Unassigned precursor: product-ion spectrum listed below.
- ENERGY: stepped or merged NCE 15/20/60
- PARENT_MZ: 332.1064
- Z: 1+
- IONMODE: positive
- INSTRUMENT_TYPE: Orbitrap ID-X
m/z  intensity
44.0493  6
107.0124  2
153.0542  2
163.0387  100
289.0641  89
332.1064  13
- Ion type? [M+H]+
- Candidate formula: C16H17N3O3S
- Compound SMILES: CN1CCc2nc(NC(=O)c3ccc4c(c3)OCCO4)sc2C1
